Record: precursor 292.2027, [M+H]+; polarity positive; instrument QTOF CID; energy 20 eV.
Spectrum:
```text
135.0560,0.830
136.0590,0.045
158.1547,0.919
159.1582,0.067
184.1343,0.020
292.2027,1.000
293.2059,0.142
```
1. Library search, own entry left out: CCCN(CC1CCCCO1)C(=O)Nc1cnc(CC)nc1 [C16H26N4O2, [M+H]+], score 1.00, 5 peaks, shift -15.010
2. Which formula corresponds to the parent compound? C16H25N3O2
3. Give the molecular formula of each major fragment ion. 158.1547 C9H20NO+; 135.0560 C7H7N2O+
4. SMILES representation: CCCN(CC1CCCCO1)C(=O)Nc1cncc(C)c1
